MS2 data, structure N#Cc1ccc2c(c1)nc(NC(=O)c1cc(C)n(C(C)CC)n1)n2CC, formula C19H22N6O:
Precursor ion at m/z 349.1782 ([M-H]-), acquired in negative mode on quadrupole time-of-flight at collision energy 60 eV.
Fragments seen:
157.0520 100
183.0316 52
156.0439 11
81.0462 3
140.0256 3
185.0832 2
CCS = 190.7
